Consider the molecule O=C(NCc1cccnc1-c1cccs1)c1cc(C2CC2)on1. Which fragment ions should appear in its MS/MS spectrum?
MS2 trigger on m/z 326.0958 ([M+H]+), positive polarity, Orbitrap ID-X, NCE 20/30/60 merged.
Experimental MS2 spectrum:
mz 130.0648 intensity 21, mz 141.0570 intensity 4, mz 147.0261 intensity 8, mz 162.0370 intensity 3, mz 173.0294 intensity 22, mz 174.0371 intensity 100, mz 175.0449 intensity 3, mz 217.0430 intensity 6, mz 326.0956 intensity 75
